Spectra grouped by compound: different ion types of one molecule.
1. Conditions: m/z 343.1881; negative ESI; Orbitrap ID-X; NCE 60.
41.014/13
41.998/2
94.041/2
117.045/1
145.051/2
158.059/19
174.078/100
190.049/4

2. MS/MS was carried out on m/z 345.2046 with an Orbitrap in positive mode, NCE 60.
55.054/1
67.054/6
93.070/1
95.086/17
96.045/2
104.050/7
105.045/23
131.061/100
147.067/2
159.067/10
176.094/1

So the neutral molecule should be 344.1954 from 343.1881 as [M-H]-; 344.1973 from 345.2046 as [M+H]+.
Q: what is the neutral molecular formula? C17H24N6O2
Which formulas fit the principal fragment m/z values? from the [M-H]- precursor, 190.049 C8H6N4O2-, 174.078 C8H8N5-, 158.059 C8H6N4-, 41.014 CHN2-
SMILES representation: COCCC1(NC(=O)NCc2nc(-c3ccccn3)n[nH]2)CCCC1
